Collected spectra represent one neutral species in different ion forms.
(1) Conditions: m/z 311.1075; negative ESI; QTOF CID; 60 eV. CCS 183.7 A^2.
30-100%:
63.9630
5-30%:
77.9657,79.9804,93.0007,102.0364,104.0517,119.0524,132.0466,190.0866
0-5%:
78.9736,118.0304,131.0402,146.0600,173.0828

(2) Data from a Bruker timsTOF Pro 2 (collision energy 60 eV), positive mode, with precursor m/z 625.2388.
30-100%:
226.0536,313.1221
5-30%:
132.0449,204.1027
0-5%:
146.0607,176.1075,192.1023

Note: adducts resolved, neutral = 312.1148 from 311.1075 as [M-H]-; 312.1158 from 625.2388 as [2M+H]+.
Identify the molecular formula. C14H20N2O4S
Major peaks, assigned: from the [M-H]- precursor, 190.0866 C11H12NO2-, 132.0466 C8H6NO-, 93.0007 C2H5O2S-, 77.9657 NO2S-, 63.9630 O2S-
Molecular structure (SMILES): CCS(=O)(=O)NCc1ccc(C(=O)N2CC(C)(O)C2)cc1
